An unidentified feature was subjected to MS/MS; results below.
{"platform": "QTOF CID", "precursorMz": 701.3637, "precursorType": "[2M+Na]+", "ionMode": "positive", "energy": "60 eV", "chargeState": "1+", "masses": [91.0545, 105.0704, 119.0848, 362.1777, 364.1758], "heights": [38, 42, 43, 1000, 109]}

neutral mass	339.1868
precursor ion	C36H58N2NaO6S2+
fragments	91.0545 C7H7+
diagnostic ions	91.0545 = benzyl/tropylium
formula	C18H29NO3S
rdbe	5
groups	sulfonamide, benzene ring
smiles	CCC(CC)C(NS(=O)(=O)CC1CCOCC1)c1ccccc1
